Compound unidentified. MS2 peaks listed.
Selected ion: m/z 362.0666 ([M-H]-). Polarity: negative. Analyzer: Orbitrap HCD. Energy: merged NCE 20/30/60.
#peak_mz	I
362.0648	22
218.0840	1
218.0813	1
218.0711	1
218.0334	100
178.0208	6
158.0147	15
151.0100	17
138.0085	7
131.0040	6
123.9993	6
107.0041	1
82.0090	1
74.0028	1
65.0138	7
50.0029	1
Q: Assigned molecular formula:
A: C16H9F4N5O
Q: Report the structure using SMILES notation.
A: c1(C(=O)Nc2ccc(C#N)cc2)cc2nc(C(F)F)cc(C(F)F)n2n1
